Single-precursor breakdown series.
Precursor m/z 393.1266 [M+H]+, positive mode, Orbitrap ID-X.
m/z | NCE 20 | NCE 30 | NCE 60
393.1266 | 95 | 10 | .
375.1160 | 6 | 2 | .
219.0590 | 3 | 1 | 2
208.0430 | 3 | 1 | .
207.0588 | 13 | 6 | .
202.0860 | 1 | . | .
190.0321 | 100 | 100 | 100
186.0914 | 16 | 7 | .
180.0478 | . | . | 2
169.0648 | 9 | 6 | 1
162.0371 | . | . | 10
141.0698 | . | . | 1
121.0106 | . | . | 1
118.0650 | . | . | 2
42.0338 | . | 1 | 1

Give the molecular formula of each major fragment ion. 207.0588 C10H11N2OS+; 190.0321 C10H8NOS+; 186.0914 C12H12NO+; 162.0371 C9H8NS+. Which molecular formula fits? C22H20N2O3S. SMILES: CCc1nc2ccc(C(=O)N3CCC4(CC3)OC(=O)c3ccccc34)cc2s1.
